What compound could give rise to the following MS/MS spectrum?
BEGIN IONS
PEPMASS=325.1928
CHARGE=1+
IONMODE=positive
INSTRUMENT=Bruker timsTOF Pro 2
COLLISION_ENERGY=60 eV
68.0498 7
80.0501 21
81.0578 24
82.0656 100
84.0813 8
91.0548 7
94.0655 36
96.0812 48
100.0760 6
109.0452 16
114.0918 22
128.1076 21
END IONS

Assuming [M+H]+, what neutral mass results? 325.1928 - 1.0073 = 324.1855 Da.
A 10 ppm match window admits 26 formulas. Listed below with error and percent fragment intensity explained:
C17H25FN2O3 +1.9 ppm, 100%
C17H28N2O2S -5.0 ppm, 95%
C20H24N2O2 +5.4 ppm, 95%
C10H22F2N8O2 +6.6 ppm, 93%
C12H23F3N6O -9.3 ppm, 93%
C17H25FN2O3 explains m/z 109.0452 as C7H6F+, a fragment for which C20H24N2O2 has no subformula.
The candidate C17H25FN2O3 wins on explained fragment intensity; error +1.9 ppm, RDBE 6.
Taking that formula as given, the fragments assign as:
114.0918 C6H12NO+, loss of C11H14FNO2
96.0812 C6H10N+, loss of C11H16FNO3
94.0655 C6H8N+, loss of C11H18FNO3
82.0656 C5H8N+, loss of C12H18FNO3
81.0578 C5H7N+, loss of C12H19FNO3
Each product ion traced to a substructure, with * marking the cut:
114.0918 *C1CC(OC)CN1C
96.0812 *CC1CC(*)CN1C
94.0655 *CC1CC(*)CN1C
82.0656 *C1CC(*)N(C)C1
Everything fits COC1CC(CN(C)C(=O)COc2cc(C)ccc2F)N(C)C1, a C17H25FN2O3 molecule.
